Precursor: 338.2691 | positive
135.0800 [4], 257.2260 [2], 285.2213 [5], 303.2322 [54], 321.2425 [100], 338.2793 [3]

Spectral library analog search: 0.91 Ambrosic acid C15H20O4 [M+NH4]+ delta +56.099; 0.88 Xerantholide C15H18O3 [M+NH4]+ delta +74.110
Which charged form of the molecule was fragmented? [M+NH4]+
Formulas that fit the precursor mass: C20H32O3 (+0.4 ppm), C13H32N6OS (-1.7 ppm), C17H33FO4 (-3.2 ppm); 6 CHNOPSFCl formulas within 5 ppm
Based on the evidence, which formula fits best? C20H32O3
Major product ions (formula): 321.2425 C20H33O3+, 303.2322 C20H31O2+, 285.2213 C20H29O+
Neutral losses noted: H3N (ammonia from the adduct) to 321.2425
Which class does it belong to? Diterpenoids
What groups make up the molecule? carboxylic acid, ketone
Which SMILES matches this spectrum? CC1=CC(=O)CC2C1(C)CCC(C)C2(C)CCC(C)CC(=O)O
Substance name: DITERPENE DERIV 329
Most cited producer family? Asteraceae
MS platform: Orbitrap ID-X
CE: NCE 20
